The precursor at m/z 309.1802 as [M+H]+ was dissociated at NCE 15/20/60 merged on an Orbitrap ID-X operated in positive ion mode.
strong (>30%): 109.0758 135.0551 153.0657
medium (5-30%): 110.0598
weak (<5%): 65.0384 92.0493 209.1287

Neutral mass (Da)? 308.1736. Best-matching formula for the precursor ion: C16H25N2O4+. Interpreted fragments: 153.0657 C7H9N2O2+; 135.0551 C7H7N2O+; 110.0598 C6H8NO+; 109.0758 C6H9N2+; 92.0493 C6H6N+. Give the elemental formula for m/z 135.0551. C7H7N2O+. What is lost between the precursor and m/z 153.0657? C9H16O2. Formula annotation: C16H24N2O4. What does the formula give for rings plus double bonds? 6. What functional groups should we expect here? carbamate, pyridine. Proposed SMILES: Cc1cccc(N(C(=O)OC(C)(C)C)C(=O)OC(C)(C)C)n1.
